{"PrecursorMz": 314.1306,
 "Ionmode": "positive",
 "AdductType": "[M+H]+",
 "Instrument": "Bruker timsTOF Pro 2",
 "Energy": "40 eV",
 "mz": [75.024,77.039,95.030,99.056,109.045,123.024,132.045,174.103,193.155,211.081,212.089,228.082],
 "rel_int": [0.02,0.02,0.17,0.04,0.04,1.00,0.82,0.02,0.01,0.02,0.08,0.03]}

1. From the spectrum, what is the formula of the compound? C17H16FN3O2
2. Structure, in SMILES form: O=C(Nc1ccccc1CN1CCNC1=O)c1ccc(F)cc1
3. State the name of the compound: 4-fluoro-N-{2-[(2-oxoimidazolidin-1-yl)methyl]phenyl}benzamide
